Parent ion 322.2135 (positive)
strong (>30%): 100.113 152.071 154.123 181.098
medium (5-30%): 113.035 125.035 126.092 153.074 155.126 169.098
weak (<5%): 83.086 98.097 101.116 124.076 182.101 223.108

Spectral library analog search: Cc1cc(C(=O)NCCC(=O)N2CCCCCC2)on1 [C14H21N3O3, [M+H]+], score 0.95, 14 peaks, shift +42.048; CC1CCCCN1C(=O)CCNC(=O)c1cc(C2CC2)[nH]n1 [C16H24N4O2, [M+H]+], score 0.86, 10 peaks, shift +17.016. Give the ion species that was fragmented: [M+H]+. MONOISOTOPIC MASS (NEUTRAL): 321.2052. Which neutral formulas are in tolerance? C15H32NO4P (-2.1 ppm), C17H27N3O3 (+3.1 ppm), C11H28N7O2P (+6.3 ppm), C14H31N3O3S (-7.4 ppm), C10H24FN9O2 (+7.9 ppm); 15 CHNOPSFCl formulas within 10 ppm. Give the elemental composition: C17H27N3O3. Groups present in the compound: amide. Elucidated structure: CCC(C)c1cc(C(=O)NCCC(=O)N2CCCCCC2)on1. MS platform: Bruker timsTOF Pro 2. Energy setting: 40 eV. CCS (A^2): 187.2.
